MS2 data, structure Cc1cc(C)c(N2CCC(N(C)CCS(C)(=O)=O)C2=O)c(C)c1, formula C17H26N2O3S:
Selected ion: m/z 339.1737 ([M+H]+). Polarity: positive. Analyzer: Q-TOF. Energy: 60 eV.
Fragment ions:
72.082:373[C4H10N+] 119.087:999[C9H11+] 131.074:646[C9H9N+] 146.097:664[C10H12N+] 148.113:814[C10H14N+] 158.097:605[C11H12N+] 160.077:546[C10H10NO+] 202.123:731[C13H16NO+]
